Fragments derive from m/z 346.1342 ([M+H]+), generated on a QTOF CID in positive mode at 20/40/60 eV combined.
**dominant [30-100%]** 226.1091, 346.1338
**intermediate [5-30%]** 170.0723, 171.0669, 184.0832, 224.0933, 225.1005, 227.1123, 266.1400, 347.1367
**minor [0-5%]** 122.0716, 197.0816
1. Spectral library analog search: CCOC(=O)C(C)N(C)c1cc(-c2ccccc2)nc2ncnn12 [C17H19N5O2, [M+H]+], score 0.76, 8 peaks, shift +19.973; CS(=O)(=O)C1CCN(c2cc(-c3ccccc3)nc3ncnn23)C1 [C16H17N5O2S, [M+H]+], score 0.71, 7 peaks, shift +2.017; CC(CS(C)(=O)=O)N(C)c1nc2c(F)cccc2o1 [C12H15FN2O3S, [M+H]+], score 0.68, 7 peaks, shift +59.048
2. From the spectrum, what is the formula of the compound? C16H19N5O2S
3. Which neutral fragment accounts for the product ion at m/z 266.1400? CH4O2S
4. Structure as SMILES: c1ccccc1-c1cc(N(C)C(C)CS(C)(=O)=O)n2ncnc2n1
